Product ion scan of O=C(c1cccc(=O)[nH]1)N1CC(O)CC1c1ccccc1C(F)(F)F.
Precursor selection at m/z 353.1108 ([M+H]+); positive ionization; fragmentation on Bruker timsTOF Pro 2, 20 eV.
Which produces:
BIG PEAKS (over 30%): 149.0354	181.0614	275.0820	295.0892	315.0949	335.1016	353.1115 | MID-SIZE PEAKS (5 to 30%): 94.0295	122.0242	163.0508	278.0622	333.1046
